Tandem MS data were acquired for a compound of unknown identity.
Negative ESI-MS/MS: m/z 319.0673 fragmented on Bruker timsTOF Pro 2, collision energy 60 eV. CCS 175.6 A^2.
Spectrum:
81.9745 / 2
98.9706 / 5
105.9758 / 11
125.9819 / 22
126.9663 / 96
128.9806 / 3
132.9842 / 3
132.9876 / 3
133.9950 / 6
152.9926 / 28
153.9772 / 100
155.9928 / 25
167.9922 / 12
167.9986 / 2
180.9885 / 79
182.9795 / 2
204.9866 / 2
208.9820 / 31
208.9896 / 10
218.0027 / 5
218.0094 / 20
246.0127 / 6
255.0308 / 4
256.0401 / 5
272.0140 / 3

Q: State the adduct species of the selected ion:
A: [M-H]-
Q: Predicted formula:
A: C14H13FN4O2S
Q: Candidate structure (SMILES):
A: COc1cc(F)cc2sc(NC(=O)c3cnn(C)c3C)nc12
Q: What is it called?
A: N-(6-fluoro-4-methoxy-1,3-benzothiazol-2-yl)-1,5-dimethyl-1H-pyrazole-4-carboxamide
